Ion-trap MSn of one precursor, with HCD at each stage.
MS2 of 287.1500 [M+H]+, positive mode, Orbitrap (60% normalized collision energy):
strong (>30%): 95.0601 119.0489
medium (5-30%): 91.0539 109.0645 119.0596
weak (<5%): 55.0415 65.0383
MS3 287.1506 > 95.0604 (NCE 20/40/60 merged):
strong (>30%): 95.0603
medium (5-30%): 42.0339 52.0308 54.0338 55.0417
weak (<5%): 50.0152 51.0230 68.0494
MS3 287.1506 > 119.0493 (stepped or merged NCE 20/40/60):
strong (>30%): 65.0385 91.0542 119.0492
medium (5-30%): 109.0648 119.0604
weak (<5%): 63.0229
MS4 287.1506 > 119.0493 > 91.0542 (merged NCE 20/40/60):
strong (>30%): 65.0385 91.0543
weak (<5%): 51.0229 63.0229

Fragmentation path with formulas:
C15H19N4O2+ -(C10H12N2O2)-> C5H7N2+
C15H19N4O2+ -(C7H12N4O)-> C8H7O+ -(CO)-> C7H7+
Question: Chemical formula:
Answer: C15H18N4O2
Question: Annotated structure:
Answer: Cc1ccc(C(=O)NCC(=O)NCc2ccn(C)n2)cc1
